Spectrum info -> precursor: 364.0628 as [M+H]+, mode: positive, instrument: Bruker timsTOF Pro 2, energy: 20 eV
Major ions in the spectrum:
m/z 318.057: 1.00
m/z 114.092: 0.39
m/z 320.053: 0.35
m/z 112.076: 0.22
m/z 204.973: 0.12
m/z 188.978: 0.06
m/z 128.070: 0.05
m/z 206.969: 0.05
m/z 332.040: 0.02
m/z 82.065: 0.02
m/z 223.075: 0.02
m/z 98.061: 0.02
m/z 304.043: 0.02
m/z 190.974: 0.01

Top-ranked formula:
C14H18ClNO6S
SMILES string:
COCC1(C(=O)O)CCCN1S(=O)(=O)c1ccc(Cl)cc1OC
